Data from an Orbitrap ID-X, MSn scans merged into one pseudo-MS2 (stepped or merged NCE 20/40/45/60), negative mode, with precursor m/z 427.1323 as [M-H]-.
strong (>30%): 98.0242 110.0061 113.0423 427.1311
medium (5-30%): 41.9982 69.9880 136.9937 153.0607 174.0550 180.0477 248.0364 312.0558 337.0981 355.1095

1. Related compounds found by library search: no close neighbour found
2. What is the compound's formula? C22H24N2O5S
3. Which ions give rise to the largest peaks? 180.0477 C9H10NOS-, 113.0423 C6H9S-, 98.0242 C4H4NO2-
4. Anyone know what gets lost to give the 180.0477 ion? C13H13NO4
5. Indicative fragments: 41.9982 = cyanate
6. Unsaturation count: 12
7. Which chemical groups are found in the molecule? ester, amide, imide, benzene ring, thiophene
8. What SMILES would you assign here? CCOC(=O)c1c(CC(C)C)csc1NC(=O)c1cccc(N2C(=O)CCC2=O)c1
9. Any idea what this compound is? ethyl 2-[[3-(2,5-dioxopyrrolidin-1-yl)benzoyl]amino]-4-(2-methylpropyl)thiophene-3-carboxylate
